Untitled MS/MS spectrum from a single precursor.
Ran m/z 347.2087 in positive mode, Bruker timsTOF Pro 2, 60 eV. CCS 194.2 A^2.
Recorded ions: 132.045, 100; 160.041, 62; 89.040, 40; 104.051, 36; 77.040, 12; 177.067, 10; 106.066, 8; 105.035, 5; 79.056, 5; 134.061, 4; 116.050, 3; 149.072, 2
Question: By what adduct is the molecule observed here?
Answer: [M+H]+
Question: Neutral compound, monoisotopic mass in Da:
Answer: 346.2005
Question: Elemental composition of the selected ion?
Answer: C18H27N4O3+
Question: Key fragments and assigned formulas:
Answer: 160.041 C9H6NO2+; 132.045 C8H6NO+; 89.040 C7H5+
Question: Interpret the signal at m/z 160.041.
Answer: C9H6NO2+
Question: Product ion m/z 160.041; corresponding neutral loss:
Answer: C9H21N3O
Question: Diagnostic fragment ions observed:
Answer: 105.035 = benzoyl; 77.040 = phenyl
Question: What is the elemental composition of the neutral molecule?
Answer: C18H26N4O3
Question: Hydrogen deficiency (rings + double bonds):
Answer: 8
Question: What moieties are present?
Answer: amide; tertiary amine; urea; benzene ring; piperazine
Question: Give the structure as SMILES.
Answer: C(=O)(c1ccc(CNC(N)=O)cc1)N1CCN(C2CCOCC2)CC1
